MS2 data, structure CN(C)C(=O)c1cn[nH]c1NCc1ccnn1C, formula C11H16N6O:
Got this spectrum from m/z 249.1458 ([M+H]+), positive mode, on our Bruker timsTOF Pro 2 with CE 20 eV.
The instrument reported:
mz, rel_int, Ion
204.089, 168, C9H10N5O+
167.093, 85, C7H11N4O+
122.035, 52, C5H4N3O+
95.061, 1000, C5H7N2+
CCS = 158.9
